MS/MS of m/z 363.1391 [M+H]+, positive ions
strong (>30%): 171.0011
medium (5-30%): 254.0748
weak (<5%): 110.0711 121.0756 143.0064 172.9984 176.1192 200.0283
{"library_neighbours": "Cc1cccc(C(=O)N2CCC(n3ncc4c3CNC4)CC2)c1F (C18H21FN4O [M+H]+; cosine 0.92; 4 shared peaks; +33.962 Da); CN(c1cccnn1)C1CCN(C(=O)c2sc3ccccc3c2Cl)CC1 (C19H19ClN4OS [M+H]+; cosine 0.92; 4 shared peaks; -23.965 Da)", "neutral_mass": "362.1310", "formula": "C18H20ClFN4O", "smiles": "Fc1c(C(=O)N2CCC(n3ncc4c3CNC4)CC2)ccc(C)c1Cl", "name": "1-(3-chloro-2-fluoro-4-methylbenzoyl)-4-{1H,4H,5H,6H-pyrrolo[3,4-c]pyrazol-1-yl}piperidine", "instrument": "Bruker timsTOF Pro 2", "collision_energy": "40 eV", "ccs": "177.2"}
